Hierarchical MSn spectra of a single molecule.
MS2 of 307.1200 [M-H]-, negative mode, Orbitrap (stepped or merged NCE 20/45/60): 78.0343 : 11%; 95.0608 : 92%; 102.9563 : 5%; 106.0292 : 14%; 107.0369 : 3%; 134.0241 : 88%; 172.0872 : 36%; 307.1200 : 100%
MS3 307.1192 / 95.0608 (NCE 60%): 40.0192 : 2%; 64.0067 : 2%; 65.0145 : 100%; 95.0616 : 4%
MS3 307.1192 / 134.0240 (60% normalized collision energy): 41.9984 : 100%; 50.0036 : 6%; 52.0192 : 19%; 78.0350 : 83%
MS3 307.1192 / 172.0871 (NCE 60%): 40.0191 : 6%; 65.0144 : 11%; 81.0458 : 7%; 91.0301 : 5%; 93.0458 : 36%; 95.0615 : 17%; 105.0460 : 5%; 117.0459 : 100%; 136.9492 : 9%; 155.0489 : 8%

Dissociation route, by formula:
C17H15N4O2-, minus C12H8N2O2 gives C5H7N2-
C17H15N4O2-, minus C10H11N3 gives C7H4NO2-
C17H15N4O2-, minus C7H5NO2 gives C10H10N3-
Question: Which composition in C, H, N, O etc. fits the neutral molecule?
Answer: C17H16N4O2
Question: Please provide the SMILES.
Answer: Cc1cc(C)n(-c2ccc(C(=O)Nc3ccc(O)cc3)cn2)n1
Question: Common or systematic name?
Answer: 6-(3,5-DIMETHYL-1H-PYRAZOL-1-YL)-N-(4-HYDROXYPHENYL)PYRIDINE-3-CARBOXAMIDE
